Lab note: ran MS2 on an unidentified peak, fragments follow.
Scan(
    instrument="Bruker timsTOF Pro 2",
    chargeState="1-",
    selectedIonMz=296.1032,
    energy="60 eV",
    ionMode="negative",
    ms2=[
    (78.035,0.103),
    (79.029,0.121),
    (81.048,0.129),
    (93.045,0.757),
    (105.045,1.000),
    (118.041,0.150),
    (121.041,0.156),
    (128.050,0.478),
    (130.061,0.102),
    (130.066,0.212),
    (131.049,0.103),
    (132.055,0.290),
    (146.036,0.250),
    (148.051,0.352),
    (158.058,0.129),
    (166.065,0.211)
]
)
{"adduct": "[M-H]-", "formula": "C16H15N3O3", "smiles": "Cc1cnc(C(=O)N2Cc3ccccc3CC2C(=O)O)cn1"}
